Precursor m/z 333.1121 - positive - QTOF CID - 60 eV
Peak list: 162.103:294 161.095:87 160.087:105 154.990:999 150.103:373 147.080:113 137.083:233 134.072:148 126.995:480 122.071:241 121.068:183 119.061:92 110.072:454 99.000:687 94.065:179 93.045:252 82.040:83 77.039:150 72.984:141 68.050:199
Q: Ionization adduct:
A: [M+H]+
Q: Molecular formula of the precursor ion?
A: C16H18ClN4O2+
Q: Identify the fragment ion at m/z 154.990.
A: C7H4ClO2+
Q: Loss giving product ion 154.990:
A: C9H14N4
Q: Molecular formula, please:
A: C16H17ClN4O2
Q: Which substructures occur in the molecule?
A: amide; phenol; benzene ring; aryl chloride
Q: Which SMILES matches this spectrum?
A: O=C(NCc1nnc(C2CC2)n1C1CC1)c1cc(Cl)ccc1O
Q: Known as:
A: 5-chloro-N-[(4,5-dicyclopropyl-4H-1,2,4-triazol-3-yl)methyl]-2-hydroxybenzamide
